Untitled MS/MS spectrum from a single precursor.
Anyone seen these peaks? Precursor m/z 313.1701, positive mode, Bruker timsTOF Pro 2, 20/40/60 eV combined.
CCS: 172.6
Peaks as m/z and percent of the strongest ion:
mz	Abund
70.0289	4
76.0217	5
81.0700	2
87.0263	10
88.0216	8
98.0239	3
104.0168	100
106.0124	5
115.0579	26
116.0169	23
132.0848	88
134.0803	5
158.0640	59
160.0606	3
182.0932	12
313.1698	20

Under [M+H]+, neutral M equals 313.1701 - 1.0073 = 312.1628 Da.
28 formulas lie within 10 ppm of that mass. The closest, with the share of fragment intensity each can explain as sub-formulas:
C11H25FN4O3S -1.0 ppm, 95%
C14H24N4O2S +2.6 ppm, 98%
C12H29N2O3PS -2.6 ppm, 92%
C13H29ClN2O2S -3.2 ppm, 67%
C11H28N4O2S2 -8.2 ppm, 68%
C14H24N4O2S accounts for the largest share of fragment intensity and is selected (+2.6 ppm, RDBE 5).
So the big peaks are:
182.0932 C8H12N3O2+, loss of C6H13NS
158.0640 C7H12NOS+, loss of C7H13N3O
132.0848 C6H14NS+, loss of C8H11N3O2
116.0169 C4H6NOS+, loss of C10H19N3O
115.0579 C6H11S+, loss of C8H14N4O2
104.0168 C3H6NOS+, loss of C11H19N3O
88.0216 C3H6NS+, loss of C11H19N3O2
87.0263 C4H7S+, loss of C10H18N4O2
76.0217 C2H6NS+, loss of C12H19N3O2
Substructure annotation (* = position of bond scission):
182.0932 *C(=O)NCCc1nc(C(C)C)no1
158.0640 *C(=O)N1CCSCCC1C
132.0848 *N1CCSCCC1C
115.0579 *CCSCCC(*)C
Compound: 5-methyl-N-{2-[3-(propan-2-yl)-1,2,4-oxadiazol-5-yl]ethyl}-1,4-thiazepane-4-carboxamide. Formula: C14H24N4O2S. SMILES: CC(C)c1noc(CCNC(=O)N2CCSCCC2C)n1.
